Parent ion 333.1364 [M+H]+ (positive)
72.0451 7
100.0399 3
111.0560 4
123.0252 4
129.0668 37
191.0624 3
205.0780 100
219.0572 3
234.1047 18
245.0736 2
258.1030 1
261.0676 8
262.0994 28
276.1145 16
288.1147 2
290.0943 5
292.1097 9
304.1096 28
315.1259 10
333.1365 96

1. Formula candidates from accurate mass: C16H17FN4O3 (+2.0 ppm), C12H16N10S (+3.3 ppm), C13H23F3O4S (+6.7 ppm), C12H23ClF2N2O4 (-7.0 ppm), C11H26ClN2O5P (+7.0 ppm); 65 CHNOPSFCl formulas within 10 ppm
2. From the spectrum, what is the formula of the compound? C16H17FN4O3
3. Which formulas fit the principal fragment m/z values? 315.1259 C16H16FN4O2+, 304.1096 C15H15FN3O3+, 292.1097 C14H15FN3O3+, 276.1145 C14H15FN3O2+, 262.0994 C13H13FN3O2+, 234.1047 C12H13FN3O+, 205.0780 C11H10FN2O+, 129.0668 C5H9N2O2+
4. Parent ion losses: H2O (water) to 315.1259
5. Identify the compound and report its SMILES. CC1(c2nnc(-c3cccc(F)c3)o2)CN(C(=O)C2(O)CNC2)C1
6. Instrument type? Bruker timsTOF Pro 2
7. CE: 20 eV
8. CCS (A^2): 184.5
